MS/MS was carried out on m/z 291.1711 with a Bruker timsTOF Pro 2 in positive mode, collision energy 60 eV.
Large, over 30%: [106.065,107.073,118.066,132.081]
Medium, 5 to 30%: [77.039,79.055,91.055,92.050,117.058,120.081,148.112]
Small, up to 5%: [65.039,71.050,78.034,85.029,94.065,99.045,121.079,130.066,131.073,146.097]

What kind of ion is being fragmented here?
[M+H]+
Calc. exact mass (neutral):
290.1630
Precursor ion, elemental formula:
C16H23N2O3+
Label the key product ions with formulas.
132.081 C9H10N+; 118.066 C8H8N+; 107.073 C7H9N+; 106.065 C7H8N+; 92.050 C6H6N+
Give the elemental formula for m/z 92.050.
C6H6N+
What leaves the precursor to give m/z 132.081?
C7H13NO3
What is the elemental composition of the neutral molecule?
C16H22N2O3
Sum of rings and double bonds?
7
Which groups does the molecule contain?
ester, amide, methoxy, pyridine
Identify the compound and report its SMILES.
n1cccc(C)c1C(NC(=O)C1CC1C(=O)OC)C(C)C
